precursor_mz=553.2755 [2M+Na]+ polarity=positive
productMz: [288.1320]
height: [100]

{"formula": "C13H19N3O3", "precursor_ion": "C26H38N6NaO6+", "instrument": "Bruker timsTOF Pro 2", "collision_energy": "20 eV", "ccs": "229.9"}
